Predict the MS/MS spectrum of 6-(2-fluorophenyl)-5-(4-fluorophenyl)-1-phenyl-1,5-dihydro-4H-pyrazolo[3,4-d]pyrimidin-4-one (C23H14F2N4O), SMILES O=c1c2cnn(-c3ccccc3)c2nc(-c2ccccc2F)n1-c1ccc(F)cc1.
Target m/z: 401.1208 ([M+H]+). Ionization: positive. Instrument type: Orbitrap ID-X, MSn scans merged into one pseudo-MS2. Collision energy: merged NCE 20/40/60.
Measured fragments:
74.0150:47 75.0228:341 95.0291:133 113.0396:230 123.0238:386 123.0352:319 216.0620:999 235.0668:20 401.1205:641
